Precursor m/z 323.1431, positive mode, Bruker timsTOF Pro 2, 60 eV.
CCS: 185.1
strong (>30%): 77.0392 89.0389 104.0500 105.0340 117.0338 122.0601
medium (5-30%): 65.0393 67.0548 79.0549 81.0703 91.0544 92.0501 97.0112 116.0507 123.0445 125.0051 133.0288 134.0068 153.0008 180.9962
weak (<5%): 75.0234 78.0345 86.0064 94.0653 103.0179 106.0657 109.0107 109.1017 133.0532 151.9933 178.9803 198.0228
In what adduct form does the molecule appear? [M+H-H2O]+
Molecular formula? C16H24N2O4S
Q: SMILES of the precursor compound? Cc1c(C(=O)NCC2(O)CCCCCC2)cccc1S(N)(=O)=O
